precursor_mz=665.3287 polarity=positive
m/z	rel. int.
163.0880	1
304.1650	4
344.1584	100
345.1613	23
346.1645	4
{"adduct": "[2M+Na]+", "neutral_mass": "321.1689", "formula": "C16H23N3O4", "precursor_ion": "C32H46N6NaO8+", "fragments": "344.1584 C16H23N3NaO4+, 304.1650 C16H22N3O3+", "smiles": "CNC(=O)C1(COC)CCCN1C(=O)c1ccc(C)nc1OC", "instrument": "Bruker timsTOF Pro 2", "collision_energy": "60 eV", "ccs": "253.0"}
